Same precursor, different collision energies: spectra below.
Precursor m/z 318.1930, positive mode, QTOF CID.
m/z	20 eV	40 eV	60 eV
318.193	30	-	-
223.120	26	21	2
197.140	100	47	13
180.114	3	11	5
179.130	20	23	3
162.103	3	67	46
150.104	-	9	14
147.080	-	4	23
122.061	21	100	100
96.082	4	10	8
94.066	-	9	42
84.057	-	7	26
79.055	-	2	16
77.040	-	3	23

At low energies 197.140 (C9H17N4O+) dominates the spectrum; 122.061 (C7H8NO+) does so at high energies.
- Precursor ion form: [M+H]+
- Key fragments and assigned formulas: 223.120 C10H15N4O2+, 197.140 C9H17N4O+, 180.114 C9H14N3O+, 179.130 C9H15N4+, 162.103 C9H12N3+, 150.104 C8H12N3+, 122.061 C7H8NO+, 94.066 C6H8N+
- Give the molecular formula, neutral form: C16H23N5O2
- Any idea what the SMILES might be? Cc1cc(C)c(C(=O)NCC2CC(c3nncn3C)CC2O)[nH]1
